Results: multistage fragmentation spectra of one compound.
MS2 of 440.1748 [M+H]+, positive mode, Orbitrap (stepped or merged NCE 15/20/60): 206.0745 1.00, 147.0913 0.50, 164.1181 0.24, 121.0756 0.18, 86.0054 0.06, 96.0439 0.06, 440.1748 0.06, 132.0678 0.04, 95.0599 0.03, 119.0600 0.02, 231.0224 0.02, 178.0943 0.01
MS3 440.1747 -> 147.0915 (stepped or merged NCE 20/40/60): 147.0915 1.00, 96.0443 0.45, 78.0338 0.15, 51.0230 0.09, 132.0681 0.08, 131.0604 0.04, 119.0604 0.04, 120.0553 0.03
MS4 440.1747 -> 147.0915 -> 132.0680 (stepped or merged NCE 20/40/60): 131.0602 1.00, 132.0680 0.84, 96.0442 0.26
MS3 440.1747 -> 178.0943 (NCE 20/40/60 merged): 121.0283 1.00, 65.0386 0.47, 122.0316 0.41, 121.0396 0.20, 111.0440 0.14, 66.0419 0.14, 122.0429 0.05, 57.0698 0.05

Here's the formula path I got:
C22H26N5O3S+ -(C13H15N3O3S)-> C9H11N2+ -(CH3)-> C8H8N2+
Empirical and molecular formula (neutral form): C22H25N5O3S
Compound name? ETHYL 5-METHOXY-3-{[4-(PYRIDIN-2-YL)PIPERAZINE-1-CARBOTHIOYL]AMINO}-1H-INDOLE-2-CARBOXYLATE
Identify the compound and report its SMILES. CCOC(=O)c1[nH]c2ccc(OC)cc2c1NC(=S)N1CCN(c2ccccn2)CC1
